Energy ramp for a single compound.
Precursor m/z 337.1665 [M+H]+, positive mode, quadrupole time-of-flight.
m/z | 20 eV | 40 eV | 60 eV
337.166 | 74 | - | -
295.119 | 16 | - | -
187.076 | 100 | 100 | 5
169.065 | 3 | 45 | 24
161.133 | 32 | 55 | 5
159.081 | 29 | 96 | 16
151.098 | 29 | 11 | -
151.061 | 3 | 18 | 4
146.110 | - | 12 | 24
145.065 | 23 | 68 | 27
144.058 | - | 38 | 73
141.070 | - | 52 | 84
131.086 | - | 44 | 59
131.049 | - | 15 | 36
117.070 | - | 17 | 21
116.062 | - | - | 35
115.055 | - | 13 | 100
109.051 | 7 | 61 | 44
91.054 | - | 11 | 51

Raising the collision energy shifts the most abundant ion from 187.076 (C12H11O2+) to 115.055 (C9H7+).
What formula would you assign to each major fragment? 295.119 C16H15N4O2+, 187.076 C12H11O2+, 169.065 C12H9O+, 159.081 C11H11O+, 151.098 C7H11N4+, 146.110 C11H14+, 145.065 C10H9O+, 144.058 C8H6N3+. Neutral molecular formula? C19H20N4O2. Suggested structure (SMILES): CC(C)n1cc(C#N)c(NC(=O)C2CC23CCOc2ccccc23)n1.
